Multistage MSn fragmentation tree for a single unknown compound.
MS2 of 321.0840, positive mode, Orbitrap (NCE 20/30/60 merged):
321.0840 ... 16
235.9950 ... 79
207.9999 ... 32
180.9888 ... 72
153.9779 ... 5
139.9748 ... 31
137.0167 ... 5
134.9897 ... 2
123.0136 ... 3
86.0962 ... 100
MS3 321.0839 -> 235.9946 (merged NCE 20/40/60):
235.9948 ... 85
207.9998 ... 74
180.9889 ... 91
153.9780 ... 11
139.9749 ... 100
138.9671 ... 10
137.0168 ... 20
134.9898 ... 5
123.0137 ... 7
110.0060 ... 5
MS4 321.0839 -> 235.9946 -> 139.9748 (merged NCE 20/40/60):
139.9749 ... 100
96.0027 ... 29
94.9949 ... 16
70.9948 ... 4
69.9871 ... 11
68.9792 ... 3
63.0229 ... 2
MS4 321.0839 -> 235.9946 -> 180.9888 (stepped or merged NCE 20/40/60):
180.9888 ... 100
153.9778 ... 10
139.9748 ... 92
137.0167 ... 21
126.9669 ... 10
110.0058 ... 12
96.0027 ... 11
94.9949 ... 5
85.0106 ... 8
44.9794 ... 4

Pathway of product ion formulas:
C14H17N4OS2+ -(C5H11N)-> C9H6N3OS2+ -(C2HNO)-> C7H5N2S2+
- What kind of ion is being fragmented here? [M+H]+
- Empirical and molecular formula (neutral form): C14H16N4OS2
- Structural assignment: Oc1c(C(c2ccsc2)N2CCCCC2)sc2ncnn12
